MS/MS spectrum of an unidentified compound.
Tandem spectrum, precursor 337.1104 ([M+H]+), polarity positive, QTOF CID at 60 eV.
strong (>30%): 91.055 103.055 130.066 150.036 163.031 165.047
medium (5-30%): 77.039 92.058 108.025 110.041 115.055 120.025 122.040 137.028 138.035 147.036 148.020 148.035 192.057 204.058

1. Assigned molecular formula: C18H13FN4O2
2. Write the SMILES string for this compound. c1ccccc1Cc1nc(Cn2cnc3cc(F)ccc3c2=O)no1
